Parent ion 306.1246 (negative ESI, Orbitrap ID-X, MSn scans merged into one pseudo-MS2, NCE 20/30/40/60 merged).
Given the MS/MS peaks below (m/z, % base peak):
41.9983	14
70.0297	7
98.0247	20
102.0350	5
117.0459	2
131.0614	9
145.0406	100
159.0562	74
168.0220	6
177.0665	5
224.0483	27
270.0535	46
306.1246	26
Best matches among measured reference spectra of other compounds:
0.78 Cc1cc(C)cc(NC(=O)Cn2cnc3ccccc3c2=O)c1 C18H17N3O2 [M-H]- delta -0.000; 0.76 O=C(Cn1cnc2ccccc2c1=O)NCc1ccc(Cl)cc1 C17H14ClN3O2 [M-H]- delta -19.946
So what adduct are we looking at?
[M-H]-
Neutral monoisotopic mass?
307.1321
Suggest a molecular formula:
C18H17N3O2
Which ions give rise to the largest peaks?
159.0562 C9H7N2O-, 145.0406 C8H5N2O-, 131.0614 C8H7N2-, 102.0350 C7H4N-, 41.9983 CNO-
Elucidated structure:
c1c(C)ccc(C)c1NC(=O)Cn1cnc2ccccc2c1=O
Name:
N-(2,5-dimethylphenyl)-2-(4-oxo-3(4H)-quinazolinyl)acetamide
